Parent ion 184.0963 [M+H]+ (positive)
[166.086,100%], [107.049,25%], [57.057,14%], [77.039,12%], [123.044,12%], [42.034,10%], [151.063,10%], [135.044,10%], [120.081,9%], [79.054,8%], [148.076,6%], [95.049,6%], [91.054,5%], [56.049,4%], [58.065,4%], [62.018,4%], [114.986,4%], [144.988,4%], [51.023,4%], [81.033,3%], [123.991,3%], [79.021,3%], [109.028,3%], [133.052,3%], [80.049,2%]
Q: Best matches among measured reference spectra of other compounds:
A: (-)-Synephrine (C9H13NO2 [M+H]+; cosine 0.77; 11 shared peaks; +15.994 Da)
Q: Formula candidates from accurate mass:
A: C7H15F2NS (-1.7 ppm), C4H14ClN5O (+1.8 ppm), C9H13NO3 (-2.8 ppm)
Q: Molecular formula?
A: C9H13NO3
Q: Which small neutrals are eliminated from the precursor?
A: H2O (water) to 166.086
Q: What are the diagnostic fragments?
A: 77.039 = phenyl
Q: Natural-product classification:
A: Alkaloids; Tyrosine alkaloids; Phenylethylamines
Q: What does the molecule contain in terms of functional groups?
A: phenol; alcohol; secondary amine; benzene ring
Q: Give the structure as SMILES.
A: CNCC(O)c1ccc(O)c(O)c1
Q: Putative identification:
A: DL-Adrenaline
Q: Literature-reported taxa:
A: Vicia faba, Homo sapiens, Hemidesmus indicus
Q: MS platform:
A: Orbitrap ID-X, MSn scans merged into one pseudo-MS2
Q: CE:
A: stepped or merged NCE 15/20/40/60
